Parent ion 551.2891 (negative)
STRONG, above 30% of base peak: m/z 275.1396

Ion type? [2M-H]-. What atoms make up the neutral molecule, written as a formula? C15H20N2O3. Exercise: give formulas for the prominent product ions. 275.1396 C15H19N2O3-. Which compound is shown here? 2-(5-acetamido-1,2,3,4-tetrahydroisoquinolin-2-yl)butanoic acid. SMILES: CCC(C(=O)O)N1CCc2c(cccc2NC(C)=O)C1. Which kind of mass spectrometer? Bruker timsTOF Pro 2. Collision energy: 20 eV. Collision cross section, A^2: 237.4.
